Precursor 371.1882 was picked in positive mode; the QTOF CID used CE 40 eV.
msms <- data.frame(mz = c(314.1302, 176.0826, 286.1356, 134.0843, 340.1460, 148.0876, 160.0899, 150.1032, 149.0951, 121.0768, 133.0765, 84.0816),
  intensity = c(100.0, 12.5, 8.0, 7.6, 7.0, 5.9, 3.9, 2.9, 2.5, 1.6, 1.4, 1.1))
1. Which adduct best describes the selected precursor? [M+H]+
2. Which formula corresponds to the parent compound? C20H23FN4O2
3. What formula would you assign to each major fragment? 314.1302 C17H17FN3O2+; 286.1356 C16H17FN3O+; 134.0843 C8H10N2+
4. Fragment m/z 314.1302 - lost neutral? C3H7N
5. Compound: 5-fluoro-N-{[2-(4-methylpiperazin-1-yl)pyridin-4-yl]methyl}-2,3-dihydro-1-benzofuran-2-carboxamide
6. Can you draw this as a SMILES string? C1CN(c2cc(CNC(=O)C3Cc4cc(F)ccc4O3)ccn2)CCN1C
